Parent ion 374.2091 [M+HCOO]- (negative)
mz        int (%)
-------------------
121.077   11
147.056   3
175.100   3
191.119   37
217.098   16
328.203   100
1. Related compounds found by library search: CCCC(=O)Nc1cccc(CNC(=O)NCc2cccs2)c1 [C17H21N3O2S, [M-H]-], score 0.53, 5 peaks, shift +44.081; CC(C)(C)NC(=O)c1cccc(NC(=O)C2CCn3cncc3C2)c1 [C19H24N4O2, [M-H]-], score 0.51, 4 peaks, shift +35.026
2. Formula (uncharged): C19H27N3O2
3. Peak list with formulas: 328.203 C19H26N3O2-; 217.098 C12H13N2O2-; 191.119 C11H15N2O-
4. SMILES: c1cc(CNC(=O)NCC2CC=CCC2)cc(NC(=O)C(C)C)c1
5. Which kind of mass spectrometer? Bruker timsTOF Pro 2
6. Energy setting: stepped 20/40/60 eV
7. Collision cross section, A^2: 194.7
